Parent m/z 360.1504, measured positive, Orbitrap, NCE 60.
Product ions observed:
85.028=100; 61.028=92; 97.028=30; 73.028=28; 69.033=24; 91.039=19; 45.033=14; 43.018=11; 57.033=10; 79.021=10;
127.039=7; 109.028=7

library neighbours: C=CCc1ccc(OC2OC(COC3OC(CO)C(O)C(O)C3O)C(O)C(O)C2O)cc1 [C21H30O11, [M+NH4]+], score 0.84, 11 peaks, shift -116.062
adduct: [M+NH4]+
candidate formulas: C22H15FN2O (-0.8 ppm), C12H22O11 (+1.1 ppm), C14H17ClF2N6 (-1.6 ppm), C17H15F5N2 (+3.0 ppm); 37 CHNOPSFCl formulas within 5 ppm
formula: C12H22O11
groups: aldehyde; alcohol; glycoside
name: Melibiose, pure
smiles: O=CC(O)C(O)C(O)C(O)COC1OC(CO)C(O)C(O)C1O
